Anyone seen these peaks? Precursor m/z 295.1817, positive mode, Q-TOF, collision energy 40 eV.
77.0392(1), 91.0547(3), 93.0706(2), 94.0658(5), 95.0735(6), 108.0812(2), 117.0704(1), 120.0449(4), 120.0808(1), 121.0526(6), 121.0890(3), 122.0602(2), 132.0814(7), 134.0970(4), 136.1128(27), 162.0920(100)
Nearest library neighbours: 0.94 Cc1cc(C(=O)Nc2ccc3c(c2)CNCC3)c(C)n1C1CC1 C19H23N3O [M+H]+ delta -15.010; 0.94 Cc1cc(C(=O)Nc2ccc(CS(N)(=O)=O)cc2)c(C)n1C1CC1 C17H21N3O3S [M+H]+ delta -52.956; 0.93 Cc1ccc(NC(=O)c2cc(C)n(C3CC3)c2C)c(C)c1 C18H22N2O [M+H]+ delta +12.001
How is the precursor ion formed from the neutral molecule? [M+H]+
Predicted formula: C19H22N2O
Moieties: amide, benzene ring
Translate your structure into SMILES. Cc1cc(C(=O)Nc2ccc3c(c2)CCC3)c(C)n1C1CC1
